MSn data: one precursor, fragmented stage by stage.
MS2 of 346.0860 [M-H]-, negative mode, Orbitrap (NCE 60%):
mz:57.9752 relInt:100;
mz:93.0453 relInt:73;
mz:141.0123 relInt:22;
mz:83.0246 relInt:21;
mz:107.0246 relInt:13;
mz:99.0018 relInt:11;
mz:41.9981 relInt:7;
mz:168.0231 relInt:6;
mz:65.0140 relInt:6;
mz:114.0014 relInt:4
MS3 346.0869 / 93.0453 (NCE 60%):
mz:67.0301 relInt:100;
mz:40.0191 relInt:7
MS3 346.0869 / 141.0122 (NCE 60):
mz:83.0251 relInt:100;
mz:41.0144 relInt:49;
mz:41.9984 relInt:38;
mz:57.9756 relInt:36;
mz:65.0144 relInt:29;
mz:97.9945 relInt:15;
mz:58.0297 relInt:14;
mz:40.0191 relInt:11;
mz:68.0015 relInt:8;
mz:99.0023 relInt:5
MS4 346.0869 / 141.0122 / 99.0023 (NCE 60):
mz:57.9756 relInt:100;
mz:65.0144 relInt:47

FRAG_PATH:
C16H16N3O4S-, minus C11H11NO3 gives C5H5N2OS-, minus C2H2O gives C3H3N2S-
formula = C16H17N3O4S
name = N-[4-(8-methoxy-2,3,4,5-tetrahydro-1,4-benzoxazepine-4-carbonyl)-1,3-thiazol-2-yl]acetamide
smiles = COc1ccc2c(c1)OCCN(C(=O)c1csc(NC(C)=O)n1)C2
